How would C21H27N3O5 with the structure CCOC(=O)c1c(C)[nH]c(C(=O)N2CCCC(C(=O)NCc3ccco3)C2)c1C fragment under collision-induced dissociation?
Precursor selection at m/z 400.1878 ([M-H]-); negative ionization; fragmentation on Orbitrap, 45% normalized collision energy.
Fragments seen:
Ion m/z | Height | annotation
---: | ---: | ---:
41.998 | 9 | CNO-
94.066 | 2 | C6H8N-
96.045 | 4 | C5H6NO-
110.061 | 2 | C6H8NO-
137.071 | 6 | C7H9N2O-
166.087 | 40 | C9H12NO2-
178.087 | 3 | C10H12NO2-
181.061 | 6 | C8H9N2O3-
191.082 | 2 | C10H11N2O2-
207.113 | 5 | C11H15N2O2-
209.092 | 100 | C10H13N2O3-
400.187 | 4 | C21H26N3O5-
